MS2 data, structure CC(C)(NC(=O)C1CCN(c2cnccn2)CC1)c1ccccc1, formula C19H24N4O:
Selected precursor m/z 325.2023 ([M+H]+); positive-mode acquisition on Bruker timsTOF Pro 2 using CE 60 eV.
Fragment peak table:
- 91.0550 | 100
- 82.0656 | 23 [C5H8N+]
- 108.0564 | 22 [C5H6N3+]
- 119.0867 | 16 [C9H11+]
- 81.0452 | 15 [C4H5N2+]
- 162.1032 | 12 [C9H12N3+]
- 134.0728 | 9 [C7H8N3+]
- 96.0561 | 5 [C4H6N3+]
- 82.0528 | 5
- 145.0770 | 5 [C9H9N2+]
- 119.0613 | 4 [C7H7N2+]
CCS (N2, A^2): 171.8
